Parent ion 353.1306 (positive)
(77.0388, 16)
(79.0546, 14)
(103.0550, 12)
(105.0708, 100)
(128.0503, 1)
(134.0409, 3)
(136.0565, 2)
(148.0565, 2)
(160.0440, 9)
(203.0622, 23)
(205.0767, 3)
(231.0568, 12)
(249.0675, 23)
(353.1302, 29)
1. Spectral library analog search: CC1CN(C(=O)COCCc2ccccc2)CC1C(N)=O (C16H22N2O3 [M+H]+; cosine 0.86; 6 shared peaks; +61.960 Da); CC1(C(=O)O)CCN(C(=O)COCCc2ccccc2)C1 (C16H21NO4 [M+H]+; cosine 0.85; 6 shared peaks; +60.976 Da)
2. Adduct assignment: [M+H]+
3. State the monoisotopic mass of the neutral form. 352.1223
4. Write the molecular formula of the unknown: C20H17FN2O3
5. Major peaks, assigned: 249.0675 C12H10FN2O3+, 231.0568 C12H8FN2O2+, 205.0767 C11H10FN2O+, 203.0622 C11H8FN2O+, 160.0440 C9H5FN2+, 79.0546 C6H7+, 77.0388 C6H5+
6. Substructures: ester, benzene ring, aryl fluoride
7. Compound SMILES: Cc1cc(=O)c(C(=O)OCCc2ccccc2)nn1-c1ccccc1F
8. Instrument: Bruker timsTOF Pro 2
9. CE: 20/40/60 eV combined
10. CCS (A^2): 177.8
